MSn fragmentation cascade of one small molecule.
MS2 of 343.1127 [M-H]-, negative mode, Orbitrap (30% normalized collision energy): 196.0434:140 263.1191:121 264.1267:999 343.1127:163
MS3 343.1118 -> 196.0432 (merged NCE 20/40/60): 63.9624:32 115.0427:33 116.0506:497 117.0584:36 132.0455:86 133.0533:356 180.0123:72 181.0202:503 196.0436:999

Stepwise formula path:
C18H19N2O3S- -(C9H9NO)-> C9H10NO2S-
1. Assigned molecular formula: C18H20N2O3S
2. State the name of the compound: N-(4-ethylphenyl)-1-(methylsulfonyl)-5-indolinecarboxamide
3. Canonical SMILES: CCc1ccc(NC(=O)c2ccc3c(c2)CCN3S(C)(=O)=O)cc1
